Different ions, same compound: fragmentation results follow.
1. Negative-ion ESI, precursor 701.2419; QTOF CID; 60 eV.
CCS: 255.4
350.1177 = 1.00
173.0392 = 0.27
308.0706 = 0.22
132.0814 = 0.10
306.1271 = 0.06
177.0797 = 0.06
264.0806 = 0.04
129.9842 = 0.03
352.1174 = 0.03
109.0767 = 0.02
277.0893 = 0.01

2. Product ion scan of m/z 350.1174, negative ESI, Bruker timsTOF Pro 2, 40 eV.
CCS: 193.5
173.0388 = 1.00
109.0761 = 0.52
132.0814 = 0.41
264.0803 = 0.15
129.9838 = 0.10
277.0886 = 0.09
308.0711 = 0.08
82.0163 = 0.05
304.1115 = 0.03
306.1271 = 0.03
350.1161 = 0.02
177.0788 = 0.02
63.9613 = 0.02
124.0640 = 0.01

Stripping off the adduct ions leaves 351.1246 from 701.2419 as [2M-H]-; 351.1247 from 350.1174 as [M-H]-.
{"formula": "C16H21N3O4S", "fragments": "from the [2M-H]- precursor, 350.1177 C16H20N3O4S-; 173.0392 C6H9N2O2S-; 132.0814 C9H10N-", "smiles": "n1cn(C(C)C)cc1S(=O)(=O)Nc1ccc(CC(C)C(=O)O)cc1"}
